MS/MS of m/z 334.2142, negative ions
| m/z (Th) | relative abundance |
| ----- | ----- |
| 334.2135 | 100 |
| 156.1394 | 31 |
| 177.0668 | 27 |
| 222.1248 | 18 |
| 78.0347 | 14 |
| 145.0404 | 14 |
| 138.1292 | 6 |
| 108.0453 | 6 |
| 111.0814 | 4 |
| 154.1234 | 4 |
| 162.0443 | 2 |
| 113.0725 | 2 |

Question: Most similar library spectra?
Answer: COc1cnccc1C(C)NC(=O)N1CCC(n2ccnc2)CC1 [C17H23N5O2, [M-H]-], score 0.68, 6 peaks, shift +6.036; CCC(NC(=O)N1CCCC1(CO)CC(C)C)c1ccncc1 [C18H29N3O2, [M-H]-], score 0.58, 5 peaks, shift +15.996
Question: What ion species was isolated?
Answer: [M-H]-
Question: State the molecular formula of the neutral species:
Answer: C18H29N3O3
Question: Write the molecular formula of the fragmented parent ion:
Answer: C18H28N3O3-
Question: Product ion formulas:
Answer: 222.1248 C11H16N3O2-; 177.0668 C9H9N2O2-; 156.1394 C9H18NO-; 145.0404 C8H5N2O-; 138.1292 C9H16N-; 111.0814 C7H11O-; 108.0453 C6H6NO-; 78.0347 C5H4N-
Question: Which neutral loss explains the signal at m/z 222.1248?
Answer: C7H12O
Question: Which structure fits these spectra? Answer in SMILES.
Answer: COc1cnccc1C(C)NC(=O)N(C)CC1(O)CCCCCC1
Question: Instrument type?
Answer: Bruker timsTOF Pro 2
Question: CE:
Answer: stepped 20/40/60 eV
Question: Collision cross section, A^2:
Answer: 185.8
